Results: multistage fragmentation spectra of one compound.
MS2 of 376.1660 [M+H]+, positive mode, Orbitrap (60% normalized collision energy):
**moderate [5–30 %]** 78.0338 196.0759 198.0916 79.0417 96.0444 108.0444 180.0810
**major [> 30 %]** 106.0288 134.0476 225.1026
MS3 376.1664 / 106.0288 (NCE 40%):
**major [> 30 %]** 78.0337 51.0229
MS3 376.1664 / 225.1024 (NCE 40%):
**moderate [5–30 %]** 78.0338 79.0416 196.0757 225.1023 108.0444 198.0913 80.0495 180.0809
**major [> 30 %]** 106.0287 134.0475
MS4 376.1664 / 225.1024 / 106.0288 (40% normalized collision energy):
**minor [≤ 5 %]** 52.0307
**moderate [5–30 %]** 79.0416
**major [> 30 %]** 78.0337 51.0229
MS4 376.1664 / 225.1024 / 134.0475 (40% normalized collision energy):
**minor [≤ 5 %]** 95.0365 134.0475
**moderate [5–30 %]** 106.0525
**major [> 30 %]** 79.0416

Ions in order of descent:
C22H22N3O3+, minus C16H18N2O2 gives C6H4NO+
C22H22N3O3+, minus C8H9NO2 gives C14H13N2O+, minus C8H9N gives C6H4NO+
C22H22N3O3+, minus C8H9NO2 gives C14H13N2O+, minus C7H7 gives C7H6N2O+
Determine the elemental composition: C22H21N3O3. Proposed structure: COc1ccc(NC(=O)C(Cc2ccccc2)NC(=O)c2cccnc2)cc1.
